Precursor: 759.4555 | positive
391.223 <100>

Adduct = [2M+Na]+
Formula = C20H28N6O
Instrument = Bruker timsTOF Pro 2
Collision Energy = 40 eV
Ccs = 273.4
